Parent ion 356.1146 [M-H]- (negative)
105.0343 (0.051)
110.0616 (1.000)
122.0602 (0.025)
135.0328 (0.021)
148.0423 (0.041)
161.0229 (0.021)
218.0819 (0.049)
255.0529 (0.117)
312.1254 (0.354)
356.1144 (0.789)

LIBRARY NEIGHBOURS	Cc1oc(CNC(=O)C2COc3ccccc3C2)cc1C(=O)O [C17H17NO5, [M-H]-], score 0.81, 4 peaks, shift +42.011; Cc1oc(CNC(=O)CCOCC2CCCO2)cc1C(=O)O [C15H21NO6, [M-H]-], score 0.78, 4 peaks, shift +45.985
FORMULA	C19H19NO6
FRAGMENTS	312.1254 C18H18NO4-; 218.0819 C12H12NO3-; 148.0423 C8H6NO2-; 110.0616 C6H8NO-; 105.0343 C7H5O-
NEUTRAL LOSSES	CO2 (carbon dioxide) to 312.1254
SMILES	c12ccc(C3CC3C(=O)NCc3cc(C(=O)O)c(C)o3)cc1OCCO2
INSTRUMENT	Bruker timsTOF Pro 2
COLLISION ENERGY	stepped 20/40/60 eV
CCS	182.1
